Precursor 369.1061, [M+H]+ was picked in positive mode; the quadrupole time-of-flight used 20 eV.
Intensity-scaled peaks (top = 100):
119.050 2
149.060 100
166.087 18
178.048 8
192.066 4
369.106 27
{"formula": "C17H15F3N2O4", "smiles": "C(CNC(=O)Nc1ccc(OC(F)(F)F)cc1)c1ccc2c(c1)OCO2"}
